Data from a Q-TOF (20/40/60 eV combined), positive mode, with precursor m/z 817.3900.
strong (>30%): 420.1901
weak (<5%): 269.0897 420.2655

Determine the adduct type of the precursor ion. [2M+Na]+. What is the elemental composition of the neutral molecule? C22H27N3O4. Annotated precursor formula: C44H54N6NaO8+. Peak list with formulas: 420.1901 C22H27N3NaO4+. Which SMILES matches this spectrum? C1CCCC2CC(C(=O)O)N(C(=O)C3CCN(c4nc5ccccc5o4)CC3)C12.
